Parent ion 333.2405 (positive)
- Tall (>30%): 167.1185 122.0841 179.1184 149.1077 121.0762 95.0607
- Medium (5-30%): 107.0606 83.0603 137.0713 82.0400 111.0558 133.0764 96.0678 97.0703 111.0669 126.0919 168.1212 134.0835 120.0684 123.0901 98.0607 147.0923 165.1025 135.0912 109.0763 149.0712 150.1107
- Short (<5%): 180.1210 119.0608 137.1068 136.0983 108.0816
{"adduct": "[M+H]+", "candidate_formulas": "C19H31F3O (+1.6 ppm), C17H28N6O (+2.3 ppm), C19H34F2S (-5.1 ppm), C21H32O3 (-5.8 ppm), C14H32N6OS (-7.8 ppm); 14 CHNOPSFCl formulas within 10 ppm", "formula": "C17H28N6O", "precursor_ion": "C17H29N6O+", "fragments": "179.1184 C10H15N2O+, 167.1185 C9H15N2O+, 149.1077 C9H13N2+, 122.0841 C7H10N2+, 121.0762 C7H9N2+, 107.0606 C6H7N2+, 95.0607 C5H7N2+, 83.0603 C4H7N2+", "smiles": "Cn1ccnc1C1OCCCC1CNCc1ncnn1C(C)(C)C", "name": "[(1-tert-butyl-1H-1,2,4-triazol-5-yl)methyl]({[(2R,3S)-2-(1-methyl-1H-imidazol-2-yl)oxan-3-yl]methyl})amine", "instrument": "Bruker timsTOF Pro 2", "collision_energy": "60 eV", "ccs": "181.0"}
